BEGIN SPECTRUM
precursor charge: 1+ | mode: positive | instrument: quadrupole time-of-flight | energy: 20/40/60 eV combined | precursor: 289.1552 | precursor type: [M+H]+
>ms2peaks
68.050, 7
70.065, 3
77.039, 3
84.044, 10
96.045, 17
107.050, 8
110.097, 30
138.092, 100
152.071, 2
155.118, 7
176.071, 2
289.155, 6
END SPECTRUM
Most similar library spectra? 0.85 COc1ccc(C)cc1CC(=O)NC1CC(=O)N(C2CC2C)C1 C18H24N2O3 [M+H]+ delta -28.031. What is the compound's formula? C16H20N2O3. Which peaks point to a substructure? 77.039 = phenyl; 70.065 = pyrrolinium (proline/pyrrolidine immonium). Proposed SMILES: CC1CC1N1CC(NC(=O)Cc2ccccc2O)CC1=O.
